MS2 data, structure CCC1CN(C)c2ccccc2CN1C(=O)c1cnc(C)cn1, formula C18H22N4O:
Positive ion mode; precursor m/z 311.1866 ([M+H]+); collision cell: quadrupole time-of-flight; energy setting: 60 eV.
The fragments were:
66.034 12
91.055 45
93.045 73
105.071 13
106.066 12
117.058 13
118.066 61
120.056 56
120.081 15
130.066 11
131.070 19
132.081 20
134.097 43
143.073 9
144.082 100
158.097 47
